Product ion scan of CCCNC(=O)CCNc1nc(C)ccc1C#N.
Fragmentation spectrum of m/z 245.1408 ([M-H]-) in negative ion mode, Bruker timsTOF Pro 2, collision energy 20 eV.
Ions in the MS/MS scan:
        m/e  norm. int.
-----------------------
   100.0763          42
   107.0629           3
   132.0570         100
   144.0556           8
   245.1395          20
CCS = 159.6
